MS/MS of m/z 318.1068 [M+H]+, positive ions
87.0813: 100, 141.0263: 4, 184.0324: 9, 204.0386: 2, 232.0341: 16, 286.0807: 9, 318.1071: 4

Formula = C13H14F3N3O3
Smiles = CCC(C)(OC)c1nc(-c2ccc(C(F)(F)F)[nH]c2=O)no1
Name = 3-[5-(2-methoxybutan-2-yl)-1,2,4-oxadiazol-3-yl]-6-(trifluoromethyl)-1,2-dihydropyridin-2-one
Instrument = Bruker timsTOF Pro 2
Collision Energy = 20/40/60 eV combined
Ccs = 165.8
